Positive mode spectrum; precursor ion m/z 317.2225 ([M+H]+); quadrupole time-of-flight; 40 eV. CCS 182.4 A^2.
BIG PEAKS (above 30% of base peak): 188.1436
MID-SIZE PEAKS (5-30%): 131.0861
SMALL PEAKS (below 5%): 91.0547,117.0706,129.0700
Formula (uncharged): C19H28N2O2
Top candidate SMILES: O=C(CCN1CCCC(c2ccccc2)CC1)N1CCOCC1
